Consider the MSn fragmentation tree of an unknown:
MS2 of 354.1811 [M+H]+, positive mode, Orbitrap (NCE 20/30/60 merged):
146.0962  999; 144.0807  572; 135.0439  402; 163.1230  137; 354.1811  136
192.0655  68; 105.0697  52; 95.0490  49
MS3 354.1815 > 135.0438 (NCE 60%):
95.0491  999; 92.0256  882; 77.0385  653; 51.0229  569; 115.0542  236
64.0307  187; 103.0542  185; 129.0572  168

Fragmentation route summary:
C20H24N3O3+ -(C12H17N3O)-> C8H7O2+
formula	C20H23N3O3
smiles	COc1ccccc1C(=O)NCC(=O)NC1CN(C)Cc2ccccc21
